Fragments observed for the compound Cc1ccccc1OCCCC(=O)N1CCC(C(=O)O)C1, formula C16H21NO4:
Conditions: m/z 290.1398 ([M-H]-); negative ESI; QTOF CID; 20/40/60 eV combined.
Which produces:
{"msms": [[107.0508, 100], [114.0561, 42], [290.1396, 41], [182.0823, 10], [106.0430, 4]]}
Collision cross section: 174.9
